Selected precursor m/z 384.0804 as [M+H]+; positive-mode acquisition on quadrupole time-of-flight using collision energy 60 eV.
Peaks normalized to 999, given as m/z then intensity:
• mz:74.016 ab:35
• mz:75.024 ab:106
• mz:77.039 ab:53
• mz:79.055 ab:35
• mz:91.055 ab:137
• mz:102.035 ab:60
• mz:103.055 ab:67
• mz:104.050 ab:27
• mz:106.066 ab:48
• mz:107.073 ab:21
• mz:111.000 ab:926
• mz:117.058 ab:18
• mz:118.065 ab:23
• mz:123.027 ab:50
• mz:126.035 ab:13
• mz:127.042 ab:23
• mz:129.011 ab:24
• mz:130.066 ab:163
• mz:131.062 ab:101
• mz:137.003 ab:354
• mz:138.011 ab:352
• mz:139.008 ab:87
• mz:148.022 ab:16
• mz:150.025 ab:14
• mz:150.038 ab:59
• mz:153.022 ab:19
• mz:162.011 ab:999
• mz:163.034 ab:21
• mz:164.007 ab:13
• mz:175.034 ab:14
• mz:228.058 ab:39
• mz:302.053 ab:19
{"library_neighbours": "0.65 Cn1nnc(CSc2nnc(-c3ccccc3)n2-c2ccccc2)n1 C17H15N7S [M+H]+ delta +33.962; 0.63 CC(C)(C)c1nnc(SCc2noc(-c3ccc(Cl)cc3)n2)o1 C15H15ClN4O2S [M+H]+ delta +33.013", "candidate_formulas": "C12H11F2N9O2S (+1.8 ppm), C17H14ClN7S (+3.0 ppm), C12H21Cl2F2NO6 (+4.5 ppm), C16H21ClF3NS2 (-6.5 ppm); 170 CHNOPSFCl formulas within 10 ppm", "formula": "C17H14ClN7S", "precursor_ion": "C17H15ClN7S+", "fragments": "111.000 C6H4Cl+; 91.055 C7H7+; 79.055 C6H7+; 77.039 C6H5+; 75.024 C6H3+; 74.016 C6H2+", "diagnostic_ions": "77.039 = phenyl", "groups": "thioether, benzene ring, aryl chloride", "smiles": "Cc1ccc(-n2c(SCc3nnn[nH]3)nnc2-c2cccc(Cl)c2)cc1"}
